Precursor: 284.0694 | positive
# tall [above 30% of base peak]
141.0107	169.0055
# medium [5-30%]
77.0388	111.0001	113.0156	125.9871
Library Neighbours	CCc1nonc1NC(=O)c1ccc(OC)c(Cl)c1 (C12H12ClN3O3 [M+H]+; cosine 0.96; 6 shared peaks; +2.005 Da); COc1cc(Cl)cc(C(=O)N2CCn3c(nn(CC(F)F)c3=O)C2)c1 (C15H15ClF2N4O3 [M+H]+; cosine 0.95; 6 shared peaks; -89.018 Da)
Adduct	[M+H]+
Formula	C13H14ClNO4
Groups	carboxylic acid; amide; methoxy; benzene ring; pyrrolidine; aryl chloride
Smiles	COc1cc(C(=O)N2CCC(C(=O)O)C2)ccc1Cl
Instrument	Bruker timsTOF Pro 2
Collision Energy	40 eV
Ccs	163.6
